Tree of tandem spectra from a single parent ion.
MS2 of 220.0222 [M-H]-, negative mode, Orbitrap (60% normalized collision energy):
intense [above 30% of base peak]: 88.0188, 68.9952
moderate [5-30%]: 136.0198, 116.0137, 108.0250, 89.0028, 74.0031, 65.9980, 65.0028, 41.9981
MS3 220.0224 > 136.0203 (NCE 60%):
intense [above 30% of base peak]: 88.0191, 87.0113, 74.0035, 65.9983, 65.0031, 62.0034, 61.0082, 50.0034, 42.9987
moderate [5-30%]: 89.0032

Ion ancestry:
C8H5F3NO3- -(CH2F2O2)-> C7H3FNO-
1. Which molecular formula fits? C8H6F3NO3
2. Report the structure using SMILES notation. O=C(O)c1cccn(CC(F)(F)F)c1=O
